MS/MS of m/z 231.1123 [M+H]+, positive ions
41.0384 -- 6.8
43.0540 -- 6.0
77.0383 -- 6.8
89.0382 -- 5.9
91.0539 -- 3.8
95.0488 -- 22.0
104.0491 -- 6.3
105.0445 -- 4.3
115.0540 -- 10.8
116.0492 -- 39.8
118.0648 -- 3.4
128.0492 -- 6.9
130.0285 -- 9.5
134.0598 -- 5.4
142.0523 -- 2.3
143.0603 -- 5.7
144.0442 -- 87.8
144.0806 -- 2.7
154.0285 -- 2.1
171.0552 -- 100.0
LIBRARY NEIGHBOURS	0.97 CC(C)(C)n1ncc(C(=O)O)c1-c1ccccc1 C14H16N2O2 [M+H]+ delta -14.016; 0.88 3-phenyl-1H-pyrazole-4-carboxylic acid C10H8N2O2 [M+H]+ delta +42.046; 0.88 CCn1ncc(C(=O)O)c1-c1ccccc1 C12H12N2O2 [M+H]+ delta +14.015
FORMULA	C13H14N2O2
FRAGMENTS	171.0552 C10H7N2O+, 128.0492 C9H6N+, 77.0383 C6H5+
SMILES	CC(C)n1ncc(C(=O)O)c1-c1ccccc1
INSTRUMENT	Orbitrap ID-X
COLLISION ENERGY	NCE 60%
